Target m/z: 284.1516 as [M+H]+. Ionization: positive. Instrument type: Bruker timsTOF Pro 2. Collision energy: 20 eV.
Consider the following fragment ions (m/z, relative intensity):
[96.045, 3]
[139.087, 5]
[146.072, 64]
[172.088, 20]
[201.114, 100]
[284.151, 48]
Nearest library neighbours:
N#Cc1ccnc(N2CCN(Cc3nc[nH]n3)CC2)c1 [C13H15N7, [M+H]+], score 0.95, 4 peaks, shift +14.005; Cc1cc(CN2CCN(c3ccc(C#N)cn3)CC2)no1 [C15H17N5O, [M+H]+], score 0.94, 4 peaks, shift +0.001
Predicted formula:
C15H17N5O
What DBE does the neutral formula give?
10
Molecular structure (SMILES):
Cc1cc(CN2CCN(c3ccc(C#N)cn3)CC2)on1
Title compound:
6-{4-[(3-methyl-1,2-oxazol-5-yl)methyl]piperazin-1-yl}pyridine-3-carbonitrile
